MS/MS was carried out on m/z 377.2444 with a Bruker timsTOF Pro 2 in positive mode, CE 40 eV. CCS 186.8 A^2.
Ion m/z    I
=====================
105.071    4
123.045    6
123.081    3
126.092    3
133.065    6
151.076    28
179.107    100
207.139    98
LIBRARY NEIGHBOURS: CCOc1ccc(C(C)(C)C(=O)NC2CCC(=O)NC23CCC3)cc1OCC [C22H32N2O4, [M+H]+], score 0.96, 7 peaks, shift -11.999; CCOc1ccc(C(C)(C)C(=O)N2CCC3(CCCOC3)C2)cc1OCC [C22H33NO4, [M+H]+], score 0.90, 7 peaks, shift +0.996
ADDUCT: [M+H]+
NEUTRAL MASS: 376.2362
FORMULA: C21H32N2O4
NAME: 2-(3,4-diethoxyphenyl)-N-(2,2-dimethyl-6-oxopiperidin-3-yl)-2-methylpropanamide
SMILES: CCOc1ccc(C(C)(C)C(=O)NC2CCC(=O)NC2(C)C)cc1OCC
